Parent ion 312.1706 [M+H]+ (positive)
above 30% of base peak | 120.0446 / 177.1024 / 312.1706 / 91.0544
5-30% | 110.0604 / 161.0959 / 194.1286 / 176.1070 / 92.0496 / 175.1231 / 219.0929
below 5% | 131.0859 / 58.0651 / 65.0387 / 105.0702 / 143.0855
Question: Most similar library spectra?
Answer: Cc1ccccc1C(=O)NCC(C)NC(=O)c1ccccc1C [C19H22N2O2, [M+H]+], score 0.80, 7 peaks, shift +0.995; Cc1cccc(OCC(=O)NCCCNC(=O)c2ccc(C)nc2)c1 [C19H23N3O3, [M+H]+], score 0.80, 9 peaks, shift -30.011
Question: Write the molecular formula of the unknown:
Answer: C18H21N3O2
Question: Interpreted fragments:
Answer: 177.1024 C10H13N2O+; 120.0446 C7H6NO+; 91.0544 C7H7+
Question: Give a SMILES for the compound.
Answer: Cc1ccc(C(=O)NCCCNC(=O)Cc2ccccc2)cn1
Question: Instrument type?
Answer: Orbitrap ID-X
Question: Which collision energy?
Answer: NCE 20/30/60 merged
